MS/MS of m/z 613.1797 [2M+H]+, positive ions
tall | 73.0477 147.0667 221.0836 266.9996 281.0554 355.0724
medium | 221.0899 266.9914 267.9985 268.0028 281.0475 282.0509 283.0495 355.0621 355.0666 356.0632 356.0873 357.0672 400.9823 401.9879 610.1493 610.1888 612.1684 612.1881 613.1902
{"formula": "C12H16F2N2O3S", "smiles": "s1nc(OC)cc1C(=O)NCC1(O)CCC(F)(F)CC1", "instrument": "Bruker timsTOF Pro 2", "collision_energy": "stepped 20/40/60 eV"}
